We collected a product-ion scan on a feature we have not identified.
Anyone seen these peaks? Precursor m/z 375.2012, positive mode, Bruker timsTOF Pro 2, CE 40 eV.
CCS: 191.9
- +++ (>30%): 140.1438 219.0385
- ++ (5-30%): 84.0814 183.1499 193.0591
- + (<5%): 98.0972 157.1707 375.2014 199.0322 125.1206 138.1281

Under [M+H]+, neutral M equals 375.2012 - 1.0073 = 374.1939 Da.
Of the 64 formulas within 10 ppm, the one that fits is C17H25F3N4O2 (+2.6 ppm, RDBE 6).
My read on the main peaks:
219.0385 C8H6F3N2O2+, loss of C9H20N2
193.0591 C7H8F3N2O+, loss of C10H18N2O
183.1499 C10H19N2O+, loss of C7H7F3N2O
157.1707 C9H21N2+, loss of C8H5F3N2O2
140.1438 C9H18N+, loss of C8H8F3N3O2
98.0972 C6H12N+, loss of C11H14F3N3O2
84.0814 C5H10N+, loss of C12H16F3N3O2; tetrahydropyridinium (piperidine type)
Annotated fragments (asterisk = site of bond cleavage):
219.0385 *C(=O)Nc1cnc(C(F)(F)F)cc1OC
193.0591 *Nc1cnc(C(F)(F)F)cc1OC
183.1499 *C(=O)NC1CCN(CC(C)C)CC1
157.1707 *NC1CCN(CC(C)C)CC1
Solution: 3-[4-methoxy-6-(trifluoromethyl)pyridin-3-yl]-1-[1-(2-methylpropyl)piperidin-4-yl]urea (C17H25F3N4O2), SMILES COc1cc(C(F)(F)F)ncc1NC(=O)NC1CCN(CC(C)C)CC1.
